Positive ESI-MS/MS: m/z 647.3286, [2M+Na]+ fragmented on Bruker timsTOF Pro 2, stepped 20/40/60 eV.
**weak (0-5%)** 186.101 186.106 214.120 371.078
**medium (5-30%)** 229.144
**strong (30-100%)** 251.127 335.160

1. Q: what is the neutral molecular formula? C16H20N6O
2. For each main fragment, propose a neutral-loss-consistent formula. 335.160 C16H20N6NaO+; 251.127 C13H16N4Na+; 229.144 C13H17N4+
3. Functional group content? tertiary amine, nitrile, pyridine, piperazine
4. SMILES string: Cc1cc(C)c(C#N)c(N2CCN(C)C(c3nc(C)no3)C2)n1
